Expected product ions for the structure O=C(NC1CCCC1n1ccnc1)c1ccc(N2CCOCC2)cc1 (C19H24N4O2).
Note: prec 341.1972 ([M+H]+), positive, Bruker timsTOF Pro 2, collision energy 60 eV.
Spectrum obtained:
{"ms2": [[77.038, 6, "C6H5+"], [91.055, 35], [104.049, 12, "C7H6N+"], [105.070, 6], [118.061, 7], [118.064, 9, "C8H8N+"], [132.082, 23, "C9H10N+"], [190.087, 100, "C11H12NO2+"]]}
Collision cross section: 189.9
